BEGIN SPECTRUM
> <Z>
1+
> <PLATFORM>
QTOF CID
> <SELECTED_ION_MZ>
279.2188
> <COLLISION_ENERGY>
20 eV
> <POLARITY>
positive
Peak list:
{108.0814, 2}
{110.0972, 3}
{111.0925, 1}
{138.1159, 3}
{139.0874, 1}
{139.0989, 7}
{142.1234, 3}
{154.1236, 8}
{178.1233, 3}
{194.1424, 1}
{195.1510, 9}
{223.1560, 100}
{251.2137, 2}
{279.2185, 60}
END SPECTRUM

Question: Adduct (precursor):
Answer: [M+H]+
Question: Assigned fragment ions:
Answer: 223.1560 C11H19N4O+; 154.1236 C9H16NO+; 139.0989 C6H11N4+
Question: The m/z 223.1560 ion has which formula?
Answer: C11H19N4O+
Question: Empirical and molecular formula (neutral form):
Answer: C15H26N4O
Question: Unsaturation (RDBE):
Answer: 5
Question: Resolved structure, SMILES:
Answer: CC1CN(Cc2cn(C(C)(C)C)nn2)CC(C2CC2)O1
Question: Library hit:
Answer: 4-[(1-tert-butyl-1H-1,2,3-triazol-4-yl)methyl]-2-cyclopropyl-6-methylmorpholine
